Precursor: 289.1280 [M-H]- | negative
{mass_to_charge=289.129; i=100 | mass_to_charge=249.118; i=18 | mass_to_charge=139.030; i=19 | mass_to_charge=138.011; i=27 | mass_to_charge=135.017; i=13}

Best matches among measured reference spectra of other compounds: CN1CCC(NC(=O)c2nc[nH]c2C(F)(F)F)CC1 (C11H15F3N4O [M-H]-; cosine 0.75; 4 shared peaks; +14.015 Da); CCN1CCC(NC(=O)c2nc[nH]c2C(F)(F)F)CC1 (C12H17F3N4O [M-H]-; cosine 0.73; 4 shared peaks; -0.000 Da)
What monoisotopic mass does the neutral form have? 290.1354
Formulas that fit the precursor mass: C12H17F3N4O (-0.6 ppm), C10H22N6S2 (+1.9 ppm), C15H16F2N4 (+3.4 ppm), C12H23ClN4S (+7.2 ppm), C12H20F2N4S (-8.3 ppm); 23 CHNOPSFCl formulas within 10 ppm
Give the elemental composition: C12H17F3N4O
Ring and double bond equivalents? 5
Which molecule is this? 1-methyl-N-{[1-(2,2,2-trifluoroethyl)pyrrolidin-3-yl]methyl}-1H-pyrazole-5-carboxamide
What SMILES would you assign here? Cn1nccc1C(=O)NCC1CCN(CC(F)(F)F)C1
Instrument: Bruker timsTOF Pro 2
Collision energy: 20/40/60 eV combined
CCS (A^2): 175.9
